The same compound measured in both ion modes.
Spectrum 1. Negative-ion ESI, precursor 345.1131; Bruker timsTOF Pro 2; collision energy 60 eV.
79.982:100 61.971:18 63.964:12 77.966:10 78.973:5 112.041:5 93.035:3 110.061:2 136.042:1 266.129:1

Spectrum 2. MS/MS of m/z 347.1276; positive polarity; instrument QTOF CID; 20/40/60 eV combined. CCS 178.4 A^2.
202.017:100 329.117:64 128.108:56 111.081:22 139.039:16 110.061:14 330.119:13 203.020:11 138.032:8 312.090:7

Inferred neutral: 346.1204 from 345.1131 as [M-H]-; 346.1203 from 347.1276 as [M+H]+
Question: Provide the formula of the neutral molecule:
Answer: C14H22N2O6S
Question: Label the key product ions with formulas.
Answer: from the [M-H]- precursor, 79.982 H2NO2S-, 78.973 HNO2S-, 77.966 NO2S-, 63.964 O2S-, 61.971 NOS-
Question: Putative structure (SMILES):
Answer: Cc1oc(C)c(S(N)(=O)=O)c1C(=O)NCCC1(O)CCCOC1
